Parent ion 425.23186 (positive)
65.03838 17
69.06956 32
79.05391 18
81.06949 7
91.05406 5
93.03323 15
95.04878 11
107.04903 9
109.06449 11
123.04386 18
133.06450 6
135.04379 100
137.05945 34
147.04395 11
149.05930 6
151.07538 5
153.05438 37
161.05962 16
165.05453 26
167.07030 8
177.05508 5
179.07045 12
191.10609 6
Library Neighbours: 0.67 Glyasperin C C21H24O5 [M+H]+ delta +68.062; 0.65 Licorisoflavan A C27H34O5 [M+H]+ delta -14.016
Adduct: [M+H]+
Formula: C26H32O5
Diagnostic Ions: 69.06956 = prenyl cation
Class: Phenylpropanoids and polyketides > Isoflavonoids > O-methylated isoflavonoids
Np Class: Shikimates and Phenylpropanoids > Isoflavonoids > Isoflavanones
Smiles: COc1c(CC=C(C)C)c(O)cc2c1CC(c1ccc(O)c(CC=C(C)C)c1O)CO2
Name: Licoricidin
Main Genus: Glycyrrhiza
Instrument: Orbitrap ID-X
Collision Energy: 60% (normalized)
